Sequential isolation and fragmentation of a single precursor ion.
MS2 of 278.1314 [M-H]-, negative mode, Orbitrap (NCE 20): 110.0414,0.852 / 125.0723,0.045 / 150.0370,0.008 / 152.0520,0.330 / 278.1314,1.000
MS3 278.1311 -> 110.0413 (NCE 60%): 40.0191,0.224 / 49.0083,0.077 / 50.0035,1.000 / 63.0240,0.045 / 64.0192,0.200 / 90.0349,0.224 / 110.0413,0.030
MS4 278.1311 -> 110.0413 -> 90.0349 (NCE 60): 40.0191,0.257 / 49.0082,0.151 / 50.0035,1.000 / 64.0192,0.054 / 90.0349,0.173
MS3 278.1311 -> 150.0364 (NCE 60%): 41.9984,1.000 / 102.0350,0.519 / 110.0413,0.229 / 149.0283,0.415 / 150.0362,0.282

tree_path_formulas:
C14H17FN3O2- -(C8H12N2O2)-> C6H5FN- -(FH)-> C6H4N-
C14H17FN3O2- -(C6H12N2O)-> C8H5FNO-
Chemical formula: C14H18FN3O2. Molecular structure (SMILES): c1c(F)cccc1NC(=O)CN1CCNC(=O)C1CC.
